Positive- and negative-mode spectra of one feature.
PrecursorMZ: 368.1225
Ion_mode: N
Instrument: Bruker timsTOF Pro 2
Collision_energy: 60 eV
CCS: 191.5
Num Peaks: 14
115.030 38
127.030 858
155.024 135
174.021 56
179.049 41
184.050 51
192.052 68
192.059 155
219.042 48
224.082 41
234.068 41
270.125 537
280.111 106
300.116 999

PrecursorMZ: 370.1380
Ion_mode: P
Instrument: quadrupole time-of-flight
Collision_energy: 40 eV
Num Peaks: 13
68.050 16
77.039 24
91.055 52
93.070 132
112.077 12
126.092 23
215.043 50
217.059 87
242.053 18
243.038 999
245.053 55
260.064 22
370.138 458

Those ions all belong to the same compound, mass 369.1298 from 368.1225 as [M-H]-, 369.1307 from 370.1380 as [M+H]+.
{"formula": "C17H18F3N3O3", "fragments": "from the [M-H]- precursor, 300.116 C16H15FN3O2-, 270.125 C15H16N3O2-, 234.068 C14H8N3O-, 155.024 C9H3N2O-, 127.030 C8H3N2-", "smiles": "C12CCC(CC(O)C1)N2C(=O)c1ccc2c(c1)[nH]c(=O)n2CC(F)(F)F"}
